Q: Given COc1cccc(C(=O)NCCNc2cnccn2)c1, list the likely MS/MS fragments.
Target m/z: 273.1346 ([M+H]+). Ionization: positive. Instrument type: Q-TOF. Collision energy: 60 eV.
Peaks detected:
mz,intensity
77.039,100
92.026,75
107.049,35
135.044,13
79.054,6
64.031,4
63.023,4
122.072,2
Ion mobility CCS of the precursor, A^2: 164.9
